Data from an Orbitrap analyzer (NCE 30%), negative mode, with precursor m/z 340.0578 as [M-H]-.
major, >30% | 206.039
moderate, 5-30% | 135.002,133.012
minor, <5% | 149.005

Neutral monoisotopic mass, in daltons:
341.0657
What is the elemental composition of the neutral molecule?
C17H15N3OS2
Identify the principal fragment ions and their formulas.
206.039 C9H8N3OS-; 135.002 C6H3N2S-; 133.012 C8H5S-
Elucidated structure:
CC(O)(CNc1nc2cnccc2s1)c1cc2ccccc2s1
